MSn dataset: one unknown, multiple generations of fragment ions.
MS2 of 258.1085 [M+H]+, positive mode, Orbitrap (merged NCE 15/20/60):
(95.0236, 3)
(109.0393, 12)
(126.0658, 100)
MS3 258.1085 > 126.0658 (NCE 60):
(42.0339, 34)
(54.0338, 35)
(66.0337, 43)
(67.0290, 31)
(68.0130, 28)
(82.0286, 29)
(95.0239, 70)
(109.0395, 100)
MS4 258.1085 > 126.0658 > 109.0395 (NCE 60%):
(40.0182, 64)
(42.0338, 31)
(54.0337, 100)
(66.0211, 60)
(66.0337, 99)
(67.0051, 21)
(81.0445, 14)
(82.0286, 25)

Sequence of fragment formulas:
C10H16N3O5+ -(C5H8O4)-> C5H8N3O+ -(H3N)-> C5H5N2O+
{"formula": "C10H15N3O5", "class": "Nucleosides, nucleotides, and analogues > Pyrimidine nucleosides", "smiles": "Cn1c(=N)ccn(C2OC(CO)C(O)C2O)c1=O", "name": "3-Methylcytidine", "reported_from": "Geodia barretti"}
